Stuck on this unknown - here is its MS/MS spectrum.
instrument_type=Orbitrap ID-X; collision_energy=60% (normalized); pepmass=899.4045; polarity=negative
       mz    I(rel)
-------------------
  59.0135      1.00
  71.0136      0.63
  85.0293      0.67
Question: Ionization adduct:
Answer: [M+Cl]-
Question: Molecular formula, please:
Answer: C41H68O19
Question: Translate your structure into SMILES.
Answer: C=CC(C)(O)CCC=C(C)CCC=C(C)COC1OC(C)C(OC2OC(C)C(OC3OC(C)C(OC4OC(C)C(OC(C)=O)C(O)C4O)C(O)C3O)C(O)C2O)C(O)C1O
